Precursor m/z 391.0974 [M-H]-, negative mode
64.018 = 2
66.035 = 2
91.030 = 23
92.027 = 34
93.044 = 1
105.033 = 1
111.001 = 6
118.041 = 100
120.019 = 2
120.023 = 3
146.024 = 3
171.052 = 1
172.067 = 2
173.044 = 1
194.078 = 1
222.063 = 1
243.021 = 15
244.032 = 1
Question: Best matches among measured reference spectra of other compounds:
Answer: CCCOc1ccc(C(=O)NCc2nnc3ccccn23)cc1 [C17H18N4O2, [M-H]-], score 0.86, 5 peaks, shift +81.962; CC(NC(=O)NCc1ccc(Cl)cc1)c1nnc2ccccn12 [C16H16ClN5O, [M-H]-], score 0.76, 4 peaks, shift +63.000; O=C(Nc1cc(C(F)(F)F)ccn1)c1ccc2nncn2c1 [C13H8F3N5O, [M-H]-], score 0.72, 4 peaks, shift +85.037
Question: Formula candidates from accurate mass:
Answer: C21H17ClN4O2 (+1.7 ppm), C10H23F2N6O2PS2 (+4.4 ppm), C12H20ClF3N4O5 (-7.0 ppm), C10H18F6N2O7 (+7.3 ppm), C11H20ClF3N6O2S (+9.6 ppm); 179 CHNOPSFCl formulas within 10 ppm
Question: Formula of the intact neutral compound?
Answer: C21H17ClN4O2
Question: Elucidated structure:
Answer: O=C(NCc1nnc2ccccn12)c1ccccc1OCc1ccc(Cl)cc1
Question: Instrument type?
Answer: Bruker timsTOF Pro 2
Question: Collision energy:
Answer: 60 eV
Question: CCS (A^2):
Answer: 190.4
